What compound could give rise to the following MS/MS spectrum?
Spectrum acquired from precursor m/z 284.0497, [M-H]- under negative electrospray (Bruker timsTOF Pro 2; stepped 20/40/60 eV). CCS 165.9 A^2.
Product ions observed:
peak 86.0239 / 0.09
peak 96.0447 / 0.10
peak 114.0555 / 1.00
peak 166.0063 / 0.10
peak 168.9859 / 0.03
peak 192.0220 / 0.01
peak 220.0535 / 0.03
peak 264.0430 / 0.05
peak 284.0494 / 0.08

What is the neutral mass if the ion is [M-H]-? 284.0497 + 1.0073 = 285.0570 Da.
Of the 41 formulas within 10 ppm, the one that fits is C13H13ClFNO3 (+0.6 ppm, RDBE 7).
MS2 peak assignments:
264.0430 C13H11ClNO3-, loss of hydrogen fluoride (FH)
166.0063 C8H5ClNO-, loss of C5H7FO2
114.0555 C5H8NO2-, loss of C8H4ClFO
96.0447 C5H6NO-, loss of C8H6ClFO2
86.0239 C3H4NO2-, loss of C10H8ClFO
Bond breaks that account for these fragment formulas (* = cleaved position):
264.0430 *c1cccc(Cl)c1CC(=O)NC1(C(=O)O)CCC1
166.0063 *NC(=O)Cc1c(*)cccc1Cl
114.0555 *NC1(C(=O)O)CCC1
Spectrum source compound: O=C(Cc1c(F)cccc1Cl)NC1(C(=O)O)CCC1, C13H13ClFNO3.
